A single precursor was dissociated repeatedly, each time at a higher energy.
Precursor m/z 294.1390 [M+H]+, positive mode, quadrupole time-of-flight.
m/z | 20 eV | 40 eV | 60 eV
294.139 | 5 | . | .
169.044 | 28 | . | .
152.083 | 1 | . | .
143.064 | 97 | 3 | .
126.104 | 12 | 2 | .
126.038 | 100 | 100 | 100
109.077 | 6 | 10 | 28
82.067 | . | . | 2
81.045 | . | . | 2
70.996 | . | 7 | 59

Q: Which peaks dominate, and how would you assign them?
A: 169.044 C7H9N2OS+, 143.064 C6H11N2S+, 126.104 C6H12N3+, 126.038 C6H8NS+, 109.077 C6H9N2+
Q: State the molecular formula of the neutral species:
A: C13H19N5OS
Q: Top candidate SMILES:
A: CCc1nc(CNC(=O)NCCc2cnn(C)c2)cs1
